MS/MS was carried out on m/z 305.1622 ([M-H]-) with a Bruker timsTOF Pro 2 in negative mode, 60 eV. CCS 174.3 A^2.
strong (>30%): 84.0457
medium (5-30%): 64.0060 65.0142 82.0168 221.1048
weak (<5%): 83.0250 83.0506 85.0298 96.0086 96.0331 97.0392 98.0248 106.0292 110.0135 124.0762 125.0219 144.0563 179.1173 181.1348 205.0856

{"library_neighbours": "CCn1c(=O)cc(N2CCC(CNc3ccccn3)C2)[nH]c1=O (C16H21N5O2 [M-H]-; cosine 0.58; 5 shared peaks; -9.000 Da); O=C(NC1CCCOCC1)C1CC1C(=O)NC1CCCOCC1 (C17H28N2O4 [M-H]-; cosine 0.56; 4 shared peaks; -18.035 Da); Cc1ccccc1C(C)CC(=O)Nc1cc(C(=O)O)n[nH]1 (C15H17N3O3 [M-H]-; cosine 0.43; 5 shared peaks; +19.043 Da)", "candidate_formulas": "C15H22N4O3 (+0.9 ppm), C15H30O2S2 (+2.5 ppm), C15H25ClF2N2 (+6.7 ppm); 16 CHNOPSFCl formulas within 10 ppm", "formula": "C15H22N4O3", "precursor_ion": "C15H21N4O3-", "fragments": "221.1048 C10H13N4O2-; 181.1348 C10H17N2O-; 106.0292 C6H4NO-; 96.0086 C4H2NO2-; 84.0457 C4H6NO-; 82.0168 C3H2N2O-; 65.0142 C3HN2-", "smiles": "COc1cc(C(=O)N2CCCCC(NC(=O)C3CC3)C2)n[nH]1", "name": "N-[(3S)-1-(5-methoxy-1H-pyrazole-3-carbonyl)azepan-3-yl]cyclopropanecarboxamide"}
